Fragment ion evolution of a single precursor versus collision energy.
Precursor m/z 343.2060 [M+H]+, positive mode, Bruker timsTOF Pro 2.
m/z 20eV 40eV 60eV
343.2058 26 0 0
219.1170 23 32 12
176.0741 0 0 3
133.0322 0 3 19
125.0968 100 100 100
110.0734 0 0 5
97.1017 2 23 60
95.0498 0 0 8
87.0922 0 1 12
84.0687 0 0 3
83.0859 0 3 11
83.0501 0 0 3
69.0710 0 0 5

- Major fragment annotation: 133.0322 C5H9O2S+; 125.0968 C8H13O+; 97.1017 C7H13+; 87.0922 C4H11N2+; 83.0859 C6H11+
- Which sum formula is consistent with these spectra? C17H30N2O3S
- Report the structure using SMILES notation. CC1(C)C(C(=O)N2CCN(C3CCS(=O)(=O)CC3)CC2)C1(C)C
